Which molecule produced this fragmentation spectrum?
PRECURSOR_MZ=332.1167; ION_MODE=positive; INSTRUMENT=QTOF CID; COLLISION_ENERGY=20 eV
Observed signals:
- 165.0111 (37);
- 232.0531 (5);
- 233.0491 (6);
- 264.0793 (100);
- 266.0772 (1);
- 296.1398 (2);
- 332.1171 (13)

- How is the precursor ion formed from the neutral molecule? [M+H]+
- Best-fit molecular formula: C17H18ClN3O2
- SMILES: COC1CC(c2ncc[nH]2)N(Cc2c(Cl)oc3ccccc23)C1
